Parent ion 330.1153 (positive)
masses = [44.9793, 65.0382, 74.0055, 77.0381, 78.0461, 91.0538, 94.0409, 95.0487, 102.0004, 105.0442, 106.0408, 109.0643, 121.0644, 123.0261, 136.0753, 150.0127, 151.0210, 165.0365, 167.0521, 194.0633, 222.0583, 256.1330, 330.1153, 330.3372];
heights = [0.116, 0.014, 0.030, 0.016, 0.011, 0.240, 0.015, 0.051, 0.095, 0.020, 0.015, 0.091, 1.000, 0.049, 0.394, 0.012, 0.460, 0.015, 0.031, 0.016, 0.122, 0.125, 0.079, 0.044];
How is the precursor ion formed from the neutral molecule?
[M+H]+
Based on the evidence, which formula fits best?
C18H19NO3S
Q: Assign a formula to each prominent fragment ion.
151.0210 C8H7OS+, 136.0753 C8H10NO+, 121.0644 C8H9O+
Do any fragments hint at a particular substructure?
91.0538 = benzyl/tropylium
Name:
3-(3-methoxybenzyl)-2-(4-methoxyphenyl)-1,3-thiazolidin-4-one
Which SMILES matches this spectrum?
COc1ccc(C2SCC(=O)N2Cc2cccc(OC)c2)cc1
Instrument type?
Orbitrap ID-X
Energy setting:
stepped or merged NCE 15/20/30/60
